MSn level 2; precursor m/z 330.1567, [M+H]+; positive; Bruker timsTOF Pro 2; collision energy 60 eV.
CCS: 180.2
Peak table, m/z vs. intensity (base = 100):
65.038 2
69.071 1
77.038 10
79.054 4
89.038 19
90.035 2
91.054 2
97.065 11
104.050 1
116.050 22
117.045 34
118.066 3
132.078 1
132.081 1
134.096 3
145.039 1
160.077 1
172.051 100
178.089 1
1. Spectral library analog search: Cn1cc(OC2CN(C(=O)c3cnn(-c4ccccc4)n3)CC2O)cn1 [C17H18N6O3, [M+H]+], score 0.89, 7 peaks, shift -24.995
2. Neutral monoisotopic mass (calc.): 329.1488
3. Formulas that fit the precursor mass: C16H19N5O3 (+1.9 ppm), C13H26ClF2N3S (-3.0 ppm), C11H25FN3O5P (-6.6 ppm), C13H25F2NO4S (+6.6 ppm), C12H25ClFN3O4 (-7.1 ppm); 40 CHNOPSFCl formulas within 10 ppm
4. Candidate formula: C16H19N5O3
5. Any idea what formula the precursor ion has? C16H20N5O3+
6. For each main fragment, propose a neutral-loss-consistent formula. 172.051 C9H6N3O+, 97.065 C6H9O+, 77.038 C6H5+
7. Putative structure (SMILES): NC(=O)C1(CNC(=O)c2cnn(-c3ccccc3)n2)CCOCC1
